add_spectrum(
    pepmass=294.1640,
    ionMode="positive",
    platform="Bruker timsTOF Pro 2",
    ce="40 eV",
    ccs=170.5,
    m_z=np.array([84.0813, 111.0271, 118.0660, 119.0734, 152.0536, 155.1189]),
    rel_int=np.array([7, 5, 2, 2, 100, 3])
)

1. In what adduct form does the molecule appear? [M+H]+
2. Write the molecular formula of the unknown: C15H23N3OS
3. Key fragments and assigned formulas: 152.0536 C8H10NS+, 84.0813 C5H10N+
4. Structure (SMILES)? CN(CC(=O)N1CCCC1)Cc1nc2c(s1)CCCC2
